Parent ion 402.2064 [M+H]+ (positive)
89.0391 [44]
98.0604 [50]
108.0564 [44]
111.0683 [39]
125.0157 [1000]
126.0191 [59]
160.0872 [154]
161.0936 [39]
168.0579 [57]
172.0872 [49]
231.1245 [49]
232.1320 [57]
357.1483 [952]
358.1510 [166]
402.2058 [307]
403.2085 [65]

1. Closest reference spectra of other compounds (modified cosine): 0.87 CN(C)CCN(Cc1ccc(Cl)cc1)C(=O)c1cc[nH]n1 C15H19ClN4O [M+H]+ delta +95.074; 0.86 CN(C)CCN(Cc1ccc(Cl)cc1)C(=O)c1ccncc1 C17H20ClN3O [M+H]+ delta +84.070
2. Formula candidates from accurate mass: C21H28ClN5O (+2.2 ppm), C20H32ClNO5 (+5.5 ppm), C17H32N5O2PS (-5.8 ppm); 78 CHNOPSFCl formulas within 10 ppm
3. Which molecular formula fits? C21H28ClN5O
4. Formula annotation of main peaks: 357.1483 C19H22ClN4O+, 160.0872 C9H10N3+, 125.0157 C7H6Cl+
5. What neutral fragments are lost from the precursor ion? C2H7N (dimethylamine or ethylamine) to 357.1483
6. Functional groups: amide; tertiary amine; benzene ring; piperidine; aryl chloride
7. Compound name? N-[(3-chlorophenyl)methyl]-N-[2-(dimethylamino)ethyl]-1-(pyrazin-2-yl)piperidine-4-carboxamide
8. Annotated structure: CN(C)CCN(Cc1cccc(Cl)c1)C(=O)C1CCN(c2cnccn2)CC1
9. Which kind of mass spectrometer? Bruker timsTOF Pro 2
10. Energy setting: 20/40/60 eV combined
11. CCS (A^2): 204.1
